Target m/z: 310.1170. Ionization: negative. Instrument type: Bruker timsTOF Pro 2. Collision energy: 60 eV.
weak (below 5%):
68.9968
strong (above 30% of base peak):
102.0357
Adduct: [M-H]-
Formula: C15H16F3N3O
Smiles: CN1CC(NC(=O)c2cccc(C#N)c2)CCC1C(F)(F)F
